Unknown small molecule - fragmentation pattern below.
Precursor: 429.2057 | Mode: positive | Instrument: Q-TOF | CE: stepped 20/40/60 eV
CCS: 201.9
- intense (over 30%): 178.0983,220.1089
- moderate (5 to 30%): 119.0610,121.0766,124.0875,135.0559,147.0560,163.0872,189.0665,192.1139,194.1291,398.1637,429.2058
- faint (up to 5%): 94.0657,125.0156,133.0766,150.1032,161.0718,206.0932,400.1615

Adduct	[M+H]+
Neutral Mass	428.1979
Precursor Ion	C23H30ClN4O2+
Fragments	220.1089 C11H14N3O2+, 178.0983 C9H12N3O+, 121.0766 C7H9N2+
Formula	C23H29ClN4O2
Rdbe	11
Groups	amide; lactam; benzene ring; pyrazole; aryl chloride
Smiles	CN1C(=O)CCC(C(=O)NCC2(c3cccc(Cl)c3)CCCC2)C1c1cnn(C)c1
Name	N-{[1-(3-chlorophenyl)cyclopentyl]methyl}-1-methyl-2-(1-methyl-1H-pyrazol-4-yl)-6-oxopiperidine-3-carboxamide
